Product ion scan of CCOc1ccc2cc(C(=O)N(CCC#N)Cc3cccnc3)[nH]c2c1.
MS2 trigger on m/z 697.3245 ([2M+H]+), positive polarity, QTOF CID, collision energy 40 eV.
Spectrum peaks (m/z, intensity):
92.0507(2) 253.1339(3) 349.1663(100)
